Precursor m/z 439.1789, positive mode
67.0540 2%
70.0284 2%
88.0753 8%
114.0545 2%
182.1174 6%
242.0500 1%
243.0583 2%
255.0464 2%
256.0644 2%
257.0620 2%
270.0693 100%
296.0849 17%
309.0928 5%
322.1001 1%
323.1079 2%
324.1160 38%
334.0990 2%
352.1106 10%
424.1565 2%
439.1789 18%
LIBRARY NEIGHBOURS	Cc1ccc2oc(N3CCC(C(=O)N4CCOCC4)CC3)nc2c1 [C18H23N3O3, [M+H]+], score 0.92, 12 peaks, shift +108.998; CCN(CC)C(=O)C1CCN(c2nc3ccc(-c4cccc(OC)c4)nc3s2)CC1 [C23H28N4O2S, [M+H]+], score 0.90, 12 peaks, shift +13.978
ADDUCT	[M+H]+
FORMULA	C23H26N4O3S
FRAGMENTS	352.1106 C19H18N3O2S+; 324.1160 C18H18N3OS+; 296.0849 C16H14N3OS+; 270.0693 C14H12N3OS+; 182.1174 C10H16NO2+; 88.0753 C4H10NO+
SMILES	COc1ccc(-c2ccc3nc(N4CCC(C(=O)N5CCOCC5)CC4)sc3n2)cc1
NAME	4-{1-[5-(4-METHOXYPHENYL)-[1,3]THIAZOLO[5,4-B]PYRIDIN-2-YL]PIPERIDINE-4-CARBONYL}MORPHOLINE
INSTRUMENT	Orbitrap ID-X
COLLISION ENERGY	NCE 60%
